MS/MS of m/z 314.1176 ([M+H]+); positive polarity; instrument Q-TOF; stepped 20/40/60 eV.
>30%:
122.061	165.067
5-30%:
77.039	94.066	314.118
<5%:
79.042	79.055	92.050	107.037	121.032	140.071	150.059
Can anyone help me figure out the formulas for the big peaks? 165.067 C8H9N2O2+, 122.061 C7H8NO+, 107.037 C6H5NO+, 94.066 C6H8N+, 92.050 C6H6N+, 79.042 C5H5N+, 77.039 C6H5+
Ion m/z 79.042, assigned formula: C5H5N+
Neutral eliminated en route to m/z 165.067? C5H11NO2S
Formula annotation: C13H19N3O4S
What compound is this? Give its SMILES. C1CN(C(=O)NCc2cccc(OC)n2)CCCS1(=O)=O
So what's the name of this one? N-[(6-methoxypyridin-2-yl)methyl]-1,1-dioxo-1lambda6,4-thiazepane-4-carboxamide
